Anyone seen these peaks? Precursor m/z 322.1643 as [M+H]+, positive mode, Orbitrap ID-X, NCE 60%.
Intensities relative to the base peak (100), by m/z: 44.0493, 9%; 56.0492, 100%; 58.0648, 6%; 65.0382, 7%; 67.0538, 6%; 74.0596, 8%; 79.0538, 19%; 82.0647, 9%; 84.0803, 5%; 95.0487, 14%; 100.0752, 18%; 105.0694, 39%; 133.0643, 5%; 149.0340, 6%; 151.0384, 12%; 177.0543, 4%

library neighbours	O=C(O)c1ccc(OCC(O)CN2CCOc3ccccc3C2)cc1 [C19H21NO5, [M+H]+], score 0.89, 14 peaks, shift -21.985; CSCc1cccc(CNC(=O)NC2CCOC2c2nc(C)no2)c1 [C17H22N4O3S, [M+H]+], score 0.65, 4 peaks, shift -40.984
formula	C17H23NO5
fragments	105.0694 C8H9+, 79.0538 C6H7+, 56.0492 C3H6N+
diagnostic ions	100.0752 = methylene-morpholinium
smiles	O(CC(O)CN1CCOCC12CCC2)c1ccc(C(=O)O)cc1
name	4-(2-hydroxy-3-{8-oxa-5-azaspiro[3.5]nonan-5-yl}propoxy)benzoic acid
